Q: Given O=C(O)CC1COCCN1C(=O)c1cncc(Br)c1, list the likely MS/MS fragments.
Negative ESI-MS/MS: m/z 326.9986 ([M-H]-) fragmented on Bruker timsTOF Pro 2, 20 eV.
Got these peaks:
low (<5%): [78.919 [Br-]]
mid (5-30%): [155.945 [C5H3BrN-]	224.968 [C8H6BrN2O-]	326.998 [C12H12BrN2O4-]]
high (>30%): [283.009 [C11H12BrN2O2-]]
Collision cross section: 164.8
